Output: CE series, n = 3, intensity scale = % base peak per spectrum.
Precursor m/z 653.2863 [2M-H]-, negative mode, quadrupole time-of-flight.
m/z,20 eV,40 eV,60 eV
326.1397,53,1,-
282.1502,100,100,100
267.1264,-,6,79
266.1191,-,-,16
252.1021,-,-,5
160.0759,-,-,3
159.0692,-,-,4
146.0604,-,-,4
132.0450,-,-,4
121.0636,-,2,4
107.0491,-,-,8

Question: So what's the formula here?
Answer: C19H21NO4
Question: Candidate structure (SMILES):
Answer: COc1cccc(C(C(=O)O)N2CCc3cc(OC)ccc3C2)c1
